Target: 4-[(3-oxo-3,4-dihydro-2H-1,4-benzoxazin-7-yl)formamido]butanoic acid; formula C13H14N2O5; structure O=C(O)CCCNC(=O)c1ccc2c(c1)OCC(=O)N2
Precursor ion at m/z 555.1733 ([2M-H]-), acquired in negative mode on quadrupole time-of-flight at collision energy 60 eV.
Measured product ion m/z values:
106.0288 (27%) = C6H4NO-
120.0444 (8%) = C7H6NO-
148.0401 (100%) = C8H6NO2-
191.0464 (37%) = C9H7N2O3-
231.0775 (4%) = C12H11N2O3-
233.0928 (20%) = C12H13N2O3-
259.0730 (20%) = C13H11N2O4-
277.0826 (50%) = C13H13N2O5-
CCS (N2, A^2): 215.5
